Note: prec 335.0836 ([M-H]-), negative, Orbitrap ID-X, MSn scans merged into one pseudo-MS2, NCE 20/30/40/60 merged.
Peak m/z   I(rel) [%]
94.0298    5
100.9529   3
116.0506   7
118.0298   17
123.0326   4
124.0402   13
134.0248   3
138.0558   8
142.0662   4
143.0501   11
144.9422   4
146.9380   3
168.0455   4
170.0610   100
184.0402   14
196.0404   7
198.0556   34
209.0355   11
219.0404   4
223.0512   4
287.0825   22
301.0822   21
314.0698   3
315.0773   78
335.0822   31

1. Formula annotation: C19H13FN2O3
2. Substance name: N-(2-FLUOROPHENYL)-1-METHYL-4-OXO-1H,4H-CHROMENO[4,3-B]PYRROLE-2-CARBOXAMIDE
3. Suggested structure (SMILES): Cn1c(C(=O)Nc2ccccc2F)cc2c(=O)oc3ccccc3c21
